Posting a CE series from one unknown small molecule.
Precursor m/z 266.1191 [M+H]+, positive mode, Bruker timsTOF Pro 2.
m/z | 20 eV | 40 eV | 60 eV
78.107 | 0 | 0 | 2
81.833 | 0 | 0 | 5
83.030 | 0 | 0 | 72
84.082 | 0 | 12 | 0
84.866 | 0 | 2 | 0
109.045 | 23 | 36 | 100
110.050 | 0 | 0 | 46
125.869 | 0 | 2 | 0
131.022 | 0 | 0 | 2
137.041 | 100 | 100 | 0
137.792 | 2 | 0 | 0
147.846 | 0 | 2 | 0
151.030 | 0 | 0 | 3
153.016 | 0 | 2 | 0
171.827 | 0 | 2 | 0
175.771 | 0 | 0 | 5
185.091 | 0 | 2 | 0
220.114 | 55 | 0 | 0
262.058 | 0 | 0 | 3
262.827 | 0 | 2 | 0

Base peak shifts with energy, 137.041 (C8H6FO+) first, then 109.045 (C7H6F+) at the top of the ramp.
MS2 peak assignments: 220.114 C13H15FNO+; 137.041 C8H6FO+; 109.045 C7H6F+; 84.082 C5H10N+. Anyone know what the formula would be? C14H16FNO3. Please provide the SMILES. Cc1ccc(C(=O)NC2(C(=O)O)CCCC2)cc1F.
